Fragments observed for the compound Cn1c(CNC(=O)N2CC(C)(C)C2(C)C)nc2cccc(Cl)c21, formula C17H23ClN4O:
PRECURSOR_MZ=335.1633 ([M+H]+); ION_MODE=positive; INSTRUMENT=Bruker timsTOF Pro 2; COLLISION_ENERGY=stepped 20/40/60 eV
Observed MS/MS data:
mass | 114.128 | 116.050 | 143.061 | 179.038 | 196.064 | 222.044 | 251.070 | 335.165
Height | 4 | 3 | 3 | 100 | 7 | 94 | 9 | 9
CCS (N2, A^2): 183.7
